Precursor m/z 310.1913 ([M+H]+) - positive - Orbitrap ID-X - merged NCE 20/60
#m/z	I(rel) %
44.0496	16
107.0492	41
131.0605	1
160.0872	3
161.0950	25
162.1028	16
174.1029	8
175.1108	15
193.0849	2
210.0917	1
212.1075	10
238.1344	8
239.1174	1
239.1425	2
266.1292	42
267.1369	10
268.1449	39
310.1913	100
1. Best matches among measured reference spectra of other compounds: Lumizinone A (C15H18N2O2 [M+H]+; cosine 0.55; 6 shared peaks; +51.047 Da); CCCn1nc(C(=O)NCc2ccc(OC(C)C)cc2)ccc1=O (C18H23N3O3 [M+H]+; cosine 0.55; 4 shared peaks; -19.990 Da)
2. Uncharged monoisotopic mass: 309.1841
3. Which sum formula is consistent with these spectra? C19H23N3O
4. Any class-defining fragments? 107.0492 = hydroxybenzyl
5. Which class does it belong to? Diphenylmethanes
6. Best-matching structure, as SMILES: CC(C)Oc1ccc(Cc2ccc(NC3=NCCN3)cc2)cc1
